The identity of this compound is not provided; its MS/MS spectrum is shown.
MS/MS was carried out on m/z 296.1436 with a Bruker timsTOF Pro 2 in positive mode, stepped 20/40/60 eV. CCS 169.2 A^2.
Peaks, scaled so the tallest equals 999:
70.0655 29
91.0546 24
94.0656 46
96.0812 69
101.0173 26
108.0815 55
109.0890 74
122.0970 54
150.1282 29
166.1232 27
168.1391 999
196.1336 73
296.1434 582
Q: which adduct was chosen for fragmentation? [M+H]+
What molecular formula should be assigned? C14H21N3O2S
Identify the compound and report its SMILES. O=C(CN1CCC(C2CCCO2)CC1)Nc1nccs1
